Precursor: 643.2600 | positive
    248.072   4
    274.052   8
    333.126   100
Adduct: [2M+Na]+
Formula: C15H22N2O3S
Smiles: COc1cccc(CSC(C)C(=O)NC(=O)NC(C)C)c1
Instrument: Bruker timsTOF Pro 2
Collision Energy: 40 eV
Ccs: 244.9
